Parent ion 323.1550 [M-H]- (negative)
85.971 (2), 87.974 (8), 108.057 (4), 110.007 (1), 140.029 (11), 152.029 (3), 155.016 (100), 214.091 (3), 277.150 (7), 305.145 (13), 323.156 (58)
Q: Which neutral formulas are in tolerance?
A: C15H24N4O2S (+0.9 ppm), C12H25FN4O3S (-2.7 ppm), C15H21FN4O3 (+7.7 ppm); 31 CHNOPSFCl formulas within 10 ppm
Q: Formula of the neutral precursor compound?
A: C15H24N4O2S
Q: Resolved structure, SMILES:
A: CC1CCCC(NC(=O)C[S+]([O-])c2n[nH]c(C3CC3)n2)C1C
Q: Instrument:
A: Bruker timsTOF Pro 2
Q: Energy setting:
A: stepped 20/40/60 eV
Q: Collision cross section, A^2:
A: 178.6
